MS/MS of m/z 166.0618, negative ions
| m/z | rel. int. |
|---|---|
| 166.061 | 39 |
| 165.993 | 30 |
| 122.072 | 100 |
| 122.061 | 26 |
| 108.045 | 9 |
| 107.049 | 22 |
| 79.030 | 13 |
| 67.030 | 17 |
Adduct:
[M-H]-
Neutral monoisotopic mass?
167.0695
Determine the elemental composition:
C7H9N3O2
What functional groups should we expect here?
carboxylic acid
Structure, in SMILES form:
CN(CC(=O)O)c1cnccn1
Any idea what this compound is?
2-[methyl(pyrazin-2-yl)amino]acetic acid
Instrument:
Orbitrap ID-X, MSn scans merged into one pseudo-MS2
CE:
stepped or merged NCE 15/20/40/60
